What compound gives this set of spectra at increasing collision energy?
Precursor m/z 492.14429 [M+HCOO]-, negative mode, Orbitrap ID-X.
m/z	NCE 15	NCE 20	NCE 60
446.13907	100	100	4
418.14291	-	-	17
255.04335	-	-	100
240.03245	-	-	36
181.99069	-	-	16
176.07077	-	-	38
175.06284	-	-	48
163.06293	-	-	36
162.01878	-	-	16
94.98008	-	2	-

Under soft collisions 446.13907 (C21H24N3O6S-) leads; under hard collisions 255.04335 (C10H11N2O4S-) leads.
FRAGMENTS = 446.13907 C21H24N3O6S-; 418.14291 C20H24N3O5S-; 255.04335 C10H11N2O4S-; 240.03245 C10H10NO4S-; 181.99069 C7H4NO3S-; 176.07077 C10H10NO2-; 163.06293 C9H9NO2-
FORMULA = C21H25N3O6S
SMILES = CCC1Oc2ccc(S(=O)(=O)N3CCC(C(=O)NCc4ccco4)CC3)cc2NC1=O
NAME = 1-[(2-ETHYL-3-OXO-3,4-DIHYDRO-2H-1,4-BENZOXAZIN-6-YL)SULFONYL]-N-[(FURAN-2-YL)METHYL]PIPERIDINE-4-CARBOXAMIDE
